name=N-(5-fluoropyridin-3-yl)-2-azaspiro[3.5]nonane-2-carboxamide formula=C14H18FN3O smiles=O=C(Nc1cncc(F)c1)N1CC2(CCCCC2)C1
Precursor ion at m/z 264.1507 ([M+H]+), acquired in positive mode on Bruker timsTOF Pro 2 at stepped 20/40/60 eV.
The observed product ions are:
+++ [>30%]	139.0312 [C6H4FN2O+]
++ [5-30%]	96.0255 [C5H3FN+]	126.1285 [C8H16N+]	264.1510 [C14H19FN3O+]
+ [<5%]	84.0257
